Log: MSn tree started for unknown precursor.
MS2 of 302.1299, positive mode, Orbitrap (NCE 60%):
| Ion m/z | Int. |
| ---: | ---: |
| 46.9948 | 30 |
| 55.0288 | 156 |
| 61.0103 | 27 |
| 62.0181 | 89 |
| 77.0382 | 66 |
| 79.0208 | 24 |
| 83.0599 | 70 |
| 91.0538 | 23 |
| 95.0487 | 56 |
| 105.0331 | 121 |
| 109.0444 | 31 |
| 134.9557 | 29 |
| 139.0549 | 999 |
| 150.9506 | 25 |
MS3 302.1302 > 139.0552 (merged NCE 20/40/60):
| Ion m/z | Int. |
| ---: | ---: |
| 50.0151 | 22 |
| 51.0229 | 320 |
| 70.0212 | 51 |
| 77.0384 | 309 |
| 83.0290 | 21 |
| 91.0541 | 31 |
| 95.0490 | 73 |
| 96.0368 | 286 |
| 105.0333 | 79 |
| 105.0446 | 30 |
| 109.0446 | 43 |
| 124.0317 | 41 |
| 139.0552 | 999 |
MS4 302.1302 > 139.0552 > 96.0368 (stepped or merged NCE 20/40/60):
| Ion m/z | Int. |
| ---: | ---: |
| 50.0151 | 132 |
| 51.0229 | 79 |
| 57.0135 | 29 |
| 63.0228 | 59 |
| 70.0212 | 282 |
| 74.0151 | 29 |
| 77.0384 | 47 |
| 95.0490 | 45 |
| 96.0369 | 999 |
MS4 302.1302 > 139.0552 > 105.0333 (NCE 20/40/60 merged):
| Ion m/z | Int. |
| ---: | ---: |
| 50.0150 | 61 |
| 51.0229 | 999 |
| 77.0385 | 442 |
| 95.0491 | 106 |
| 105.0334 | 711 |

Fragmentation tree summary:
C16H17FN3O2+ -(C8H9N3O)-> C8H8FO+ -(C2H3O)-> C6H5F+
C16H17FN3O2+ -(C8H9N3O)-> C8H8FO+ -(CH3F)-> C7H5O+
{"adduct": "[M+H]+", "formula": "C16H16FN3O2", "smiles": "O(C)c1ccc(Cn2cccc2-c2nc(CC)no2)cc1F", "name": "3-ETHYL-5-{1-[(3-FLUORO-4-METHOXYPHENYL)METHYL]-1H-PYRROL-2-YL}-1,2,4-OXADIAZOLE"}
